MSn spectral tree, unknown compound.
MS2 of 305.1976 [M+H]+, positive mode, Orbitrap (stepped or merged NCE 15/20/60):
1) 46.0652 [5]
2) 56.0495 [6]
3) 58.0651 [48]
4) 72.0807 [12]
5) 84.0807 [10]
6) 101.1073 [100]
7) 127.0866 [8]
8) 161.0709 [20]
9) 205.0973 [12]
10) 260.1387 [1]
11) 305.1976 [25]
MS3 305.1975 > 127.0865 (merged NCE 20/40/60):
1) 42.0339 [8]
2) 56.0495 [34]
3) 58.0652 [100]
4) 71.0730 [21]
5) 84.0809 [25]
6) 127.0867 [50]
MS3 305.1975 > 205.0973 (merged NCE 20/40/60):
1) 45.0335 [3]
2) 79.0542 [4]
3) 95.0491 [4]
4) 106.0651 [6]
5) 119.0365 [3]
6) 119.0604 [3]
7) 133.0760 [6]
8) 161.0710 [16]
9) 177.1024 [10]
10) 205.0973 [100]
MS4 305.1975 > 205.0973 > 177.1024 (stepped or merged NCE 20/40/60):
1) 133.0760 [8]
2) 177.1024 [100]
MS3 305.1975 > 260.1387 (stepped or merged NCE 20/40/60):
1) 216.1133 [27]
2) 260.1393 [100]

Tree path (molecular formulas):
C16H25N4O2+ -(C10H14N2O)-> C6H11N2O+
C16H25N4O2+ -(C5H12N2)-> C11H13N2O2+ -(CO)-> C10H13N2O+
C16H25N4O2+ -(C2H7N)-> C14H18N3O2+
{"formula": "C16H24N4O2", "smiles": "CN(C)C1CN(C(=O)Nc2cccc(N3CCOCC3)c2)C1"}
